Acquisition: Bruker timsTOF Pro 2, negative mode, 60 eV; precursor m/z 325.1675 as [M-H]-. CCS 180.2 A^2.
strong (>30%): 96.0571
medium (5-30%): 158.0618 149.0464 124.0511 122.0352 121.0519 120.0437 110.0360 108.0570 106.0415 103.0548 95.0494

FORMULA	C18H22N4O2
SMILES	n1c(C)n[nH]c1C1CN(C(=O)c2ccccc2C2(C)CC2)CCO1
